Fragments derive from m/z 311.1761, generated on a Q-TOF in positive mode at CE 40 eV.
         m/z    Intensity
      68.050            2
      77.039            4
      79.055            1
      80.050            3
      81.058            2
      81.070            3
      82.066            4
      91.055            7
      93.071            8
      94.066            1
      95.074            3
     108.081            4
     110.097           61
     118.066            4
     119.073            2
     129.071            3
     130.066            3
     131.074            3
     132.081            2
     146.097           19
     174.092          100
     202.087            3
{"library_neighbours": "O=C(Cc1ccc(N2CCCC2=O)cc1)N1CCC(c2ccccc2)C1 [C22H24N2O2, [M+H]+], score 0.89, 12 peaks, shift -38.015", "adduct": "[M+H-H2O]+", "candidate_formulas": "C13H30Cl2N4O (-0.8 ppm), C19H24N2O3 (+2.1 ppm), C9H25FN8O2S (-3.5 ppm), C13H26F2N2O5 (-4.8 ppm); 37 CHNOPSFCl formulas within 10 ppm", "formula": "C19H24N2O3", "rdbe": "9", "smiles": "OC1(C2CC2)CCN(C(=O)Cc2cccc(N3CCCC3=O)c2)C1", "name": "1-{3-[2-(3-cyclopropyl-3-hydroxypyrrolidin-1-yl)-2-oxoethyl]phenyl}pyrrolidin-2-one"}
